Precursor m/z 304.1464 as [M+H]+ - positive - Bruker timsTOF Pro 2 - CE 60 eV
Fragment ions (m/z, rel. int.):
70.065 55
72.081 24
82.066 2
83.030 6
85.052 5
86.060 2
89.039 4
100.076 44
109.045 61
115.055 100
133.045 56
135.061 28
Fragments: 133.045 C9H6F+, 115.055 C9H7+, 109.045 C7H6F+, 100.076 C5H10NO+, 70.065 C4H8N+
Diagnostic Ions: 109.045 = fluorobenzyl, 100.076 = methylene-morpholinium
Formula: C16H18FN3O2
Groups: tertiary amine, benzene ring, morpholine, aryl fluoride
Smiles: CN1CCOC(c2noc(C3(c4ccccc4F)CC3)n2)C1
